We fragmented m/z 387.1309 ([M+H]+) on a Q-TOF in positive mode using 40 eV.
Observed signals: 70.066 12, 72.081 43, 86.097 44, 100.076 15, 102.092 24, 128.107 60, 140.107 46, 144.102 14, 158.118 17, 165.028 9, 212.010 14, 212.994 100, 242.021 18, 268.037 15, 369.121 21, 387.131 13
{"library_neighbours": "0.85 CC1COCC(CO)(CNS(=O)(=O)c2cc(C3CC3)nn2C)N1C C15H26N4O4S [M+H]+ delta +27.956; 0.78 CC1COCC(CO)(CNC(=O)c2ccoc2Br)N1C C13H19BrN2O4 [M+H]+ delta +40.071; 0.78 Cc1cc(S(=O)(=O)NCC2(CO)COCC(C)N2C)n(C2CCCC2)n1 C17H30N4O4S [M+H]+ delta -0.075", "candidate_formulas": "C13H21F3N4O4S (+0.2 ppm), C21H17F3N2O2 (-1.5 ppm), C15H23Cl2F3N4 (-4.0 ppm), C20H23N2O2PS (+4.8 ppm), C9H20F5N6O3P (-4.8 ppm); 141 CHNOPSFCl formulas within 10 ppm", "formula": "C13H21F3N4O4S", "fragments": "212.994 C5H4F3N2O2S+; 140.107 C8H14NO+; 128.107 C7H14NO+", "groups": "alcohol, tertiary amine, sulfonamide, morpholine, pyrazole, trifluoromethyl", "smiles": "CC1COCC(CO)(CNS(=O)(=O)c2cc(C(F)(F)F)nn2C)N1C"}
